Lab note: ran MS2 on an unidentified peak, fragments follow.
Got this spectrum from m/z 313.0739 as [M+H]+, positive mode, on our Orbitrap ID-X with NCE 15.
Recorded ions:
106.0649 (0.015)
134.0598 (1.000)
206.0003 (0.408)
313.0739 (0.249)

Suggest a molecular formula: C17H13ClN2O2. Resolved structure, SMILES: CN(C(=O)Oc1ccc(Cl)c2cccnc12)c1ccccc1. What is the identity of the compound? 5-chloro-8-quinolinyl methyl(phenyl)carbamate.
